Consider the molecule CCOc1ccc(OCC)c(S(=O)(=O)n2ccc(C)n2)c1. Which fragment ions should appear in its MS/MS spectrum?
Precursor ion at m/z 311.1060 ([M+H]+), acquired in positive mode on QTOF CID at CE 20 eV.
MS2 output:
m/z 185.0271, intensità 1.000 / m/z 137.0600, intensità 0.547 / m/z 156.9958, intensità 0.312 / m/z 165.0914, intensità 0.273 / m/z 229.0534, intensità 0.067 / m/z 109.0651, intensità 0.058 / m/z 311.1061, intensità 0.057 / m/z 181.0864, intensità 0.036 / m/z 119.0496, intensità 0.033 / m/z 211.0435, intensità 0.032 / m/z 153.0550, intensità 0.028 / m/z 183.0480, intensità 0.024
